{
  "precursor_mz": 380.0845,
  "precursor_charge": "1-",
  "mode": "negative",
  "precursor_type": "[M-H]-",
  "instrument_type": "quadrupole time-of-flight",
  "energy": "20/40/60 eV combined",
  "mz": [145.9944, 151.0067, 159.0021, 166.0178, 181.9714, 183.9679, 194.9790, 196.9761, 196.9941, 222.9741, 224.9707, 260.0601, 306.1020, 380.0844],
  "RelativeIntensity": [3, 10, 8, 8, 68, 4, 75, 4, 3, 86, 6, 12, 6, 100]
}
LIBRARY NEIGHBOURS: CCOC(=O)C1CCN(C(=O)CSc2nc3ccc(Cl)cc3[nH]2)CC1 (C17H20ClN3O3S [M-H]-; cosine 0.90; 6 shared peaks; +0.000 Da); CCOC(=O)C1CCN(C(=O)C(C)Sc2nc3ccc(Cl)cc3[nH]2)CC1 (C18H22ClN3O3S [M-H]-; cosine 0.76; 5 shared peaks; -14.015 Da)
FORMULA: C17H20ClN3O3S
SMILES: C1C(C(=O)OCC)CCCN1C(=O)CSc1nc2cc(Cl)ccc2[nH]1
